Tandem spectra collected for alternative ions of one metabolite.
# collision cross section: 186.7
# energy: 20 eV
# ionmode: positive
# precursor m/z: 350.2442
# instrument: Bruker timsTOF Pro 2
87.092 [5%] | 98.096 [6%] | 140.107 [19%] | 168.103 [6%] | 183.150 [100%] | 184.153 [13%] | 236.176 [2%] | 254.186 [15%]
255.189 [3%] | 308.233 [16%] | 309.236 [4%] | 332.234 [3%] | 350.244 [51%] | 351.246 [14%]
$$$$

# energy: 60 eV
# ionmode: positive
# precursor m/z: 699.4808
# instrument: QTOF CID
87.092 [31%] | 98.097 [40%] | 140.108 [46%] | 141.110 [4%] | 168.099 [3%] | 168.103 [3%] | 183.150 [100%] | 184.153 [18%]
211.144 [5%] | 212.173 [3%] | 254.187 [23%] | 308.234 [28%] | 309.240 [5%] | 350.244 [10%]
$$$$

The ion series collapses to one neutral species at 349.2369 from 350.2442 as [M+H]+, 349.2368 from 699.4808 as [2M+H]+.
From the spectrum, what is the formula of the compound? C19H31N3O3
Fragment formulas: from the [2M+H]+ precursor, 308.234 C17H30N3O2+; 183.150 C10H19N2O+; 140.108 C8H14NO+; 98.097 C6H12N+; 87.092 C4H11N2+
Candidate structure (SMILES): CC(=O)NC(CC1CCC1)C(=O)NC1CCN(C(=O)CC2CCC2)C1
